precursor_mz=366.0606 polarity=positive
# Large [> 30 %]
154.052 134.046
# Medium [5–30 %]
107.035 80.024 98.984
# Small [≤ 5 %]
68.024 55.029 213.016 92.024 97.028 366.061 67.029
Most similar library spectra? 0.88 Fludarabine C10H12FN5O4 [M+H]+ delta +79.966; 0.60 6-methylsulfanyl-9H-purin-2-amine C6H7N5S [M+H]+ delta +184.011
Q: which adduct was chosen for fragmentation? [M+H]+
Assigned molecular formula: C10H13FN5O7P
Annotate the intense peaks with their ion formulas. 154.052 C5H5FN5+, 134.046 C5H4N5+, 98.984 H4O4P+
Total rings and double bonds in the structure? 7
Chemical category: Purine ribonucleotides
Identify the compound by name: fludarabine phosphate
Structure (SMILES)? O(CC1OC(n2cnc3c(N)nc(F)nc32)C(O)C1O)P(=O)(O)O
Instrument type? Orbitrap ID-X, MSn scans merged into one pseudo-MS2
Energy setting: stepped or merged NCE 15/20/40/60
